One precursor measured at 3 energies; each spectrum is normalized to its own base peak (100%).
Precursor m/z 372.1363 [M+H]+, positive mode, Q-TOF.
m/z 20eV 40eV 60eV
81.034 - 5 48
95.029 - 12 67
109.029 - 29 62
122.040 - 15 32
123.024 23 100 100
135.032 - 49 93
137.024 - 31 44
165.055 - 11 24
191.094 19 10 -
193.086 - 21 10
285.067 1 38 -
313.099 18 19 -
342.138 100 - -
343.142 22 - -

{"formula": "C19H18FN3O4", "name": "N-[4-(3,4-diethoxyphenyl)-1,2,5-oxadiazol-3-yl]-2-fluorobenzamide", "smiles": "CCOc1ccc(-c2nonc2NC(=O)c2ccccc2F)cc1OCC"}
